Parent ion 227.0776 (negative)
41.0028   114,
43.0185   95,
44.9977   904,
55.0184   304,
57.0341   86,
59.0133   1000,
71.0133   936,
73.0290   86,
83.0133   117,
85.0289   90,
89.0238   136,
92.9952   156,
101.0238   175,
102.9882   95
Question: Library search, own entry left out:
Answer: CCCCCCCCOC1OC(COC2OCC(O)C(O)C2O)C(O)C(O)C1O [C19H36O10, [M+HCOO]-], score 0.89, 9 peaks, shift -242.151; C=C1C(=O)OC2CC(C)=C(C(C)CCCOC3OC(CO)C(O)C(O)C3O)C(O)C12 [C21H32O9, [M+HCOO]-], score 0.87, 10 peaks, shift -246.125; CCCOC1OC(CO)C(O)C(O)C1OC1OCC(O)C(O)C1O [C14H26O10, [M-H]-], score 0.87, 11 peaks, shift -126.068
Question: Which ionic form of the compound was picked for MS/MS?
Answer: [M+HCOO]-
Question: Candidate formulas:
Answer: C6H14O6 (+2.0 ppm)
Question: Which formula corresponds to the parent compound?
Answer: C6H14O6
Question: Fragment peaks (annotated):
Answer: 101.0238 C4H5O3-; 89.0238 C3H5O3-; 71.0133 C3H3O2-; 59.0133 C2H3O2-; 55.0184 C3H3O-
Question: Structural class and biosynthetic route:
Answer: Carbohydrates > Saccharides
Question: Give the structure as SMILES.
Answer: C(O)(C(O)CO)C(O)C(O)CO
Question: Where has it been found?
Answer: Theonella swinhoei, Aronia melanocarpa, among others
Question: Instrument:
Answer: Orbitrap ID-X
Question: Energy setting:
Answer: NCE 60
